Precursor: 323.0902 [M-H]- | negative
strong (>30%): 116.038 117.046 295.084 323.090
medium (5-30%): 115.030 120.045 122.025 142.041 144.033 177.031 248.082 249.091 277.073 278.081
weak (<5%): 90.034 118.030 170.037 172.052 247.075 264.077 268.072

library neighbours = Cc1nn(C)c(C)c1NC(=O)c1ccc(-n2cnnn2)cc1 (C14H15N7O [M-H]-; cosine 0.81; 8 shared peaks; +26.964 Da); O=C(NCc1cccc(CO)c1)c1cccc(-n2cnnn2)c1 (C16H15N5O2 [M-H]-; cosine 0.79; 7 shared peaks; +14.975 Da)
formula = C15H12N6O3
precursor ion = C15H11N6O3-
rdbe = 13
groups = amide; nitro; benzene ring
smiles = O=C(NCc1ccc([N+](=O)[O-])cc1)c1cccc(-n2cnnn2)c1
instrument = Bruker timsTOF Pro 2
collision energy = 20/40/60 eV combined
ccs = 177.9
